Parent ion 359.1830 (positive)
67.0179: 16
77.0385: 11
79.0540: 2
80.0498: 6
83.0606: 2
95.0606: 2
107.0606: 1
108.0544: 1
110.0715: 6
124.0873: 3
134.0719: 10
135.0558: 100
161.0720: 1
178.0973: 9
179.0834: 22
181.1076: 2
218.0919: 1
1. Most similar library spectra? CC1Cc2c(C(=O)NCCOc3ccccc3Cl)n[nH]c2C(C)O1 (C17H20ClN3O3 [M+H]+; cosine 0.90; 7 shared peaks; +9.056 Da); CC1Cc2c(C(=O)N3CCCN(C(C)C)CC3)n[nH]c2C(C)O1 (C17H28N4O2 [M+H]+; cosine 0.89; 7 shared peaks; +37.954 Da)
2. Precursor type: [M+H]+
3. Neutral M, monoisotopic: 358.1753
4. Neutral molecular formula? C17H22N6O3
5. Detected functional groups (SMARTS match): amide, lactam, piperazine, pyrazole
6. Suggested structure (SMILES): CC1Cc2c(C(=O)N3CCN(c4cnn(C)c4)C(=O)C3)n[nH]c2C(C)O1
7. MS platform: Bruker timsTOF Pro 2
8. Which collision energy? 60 eV
9. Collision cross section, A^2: 191.0
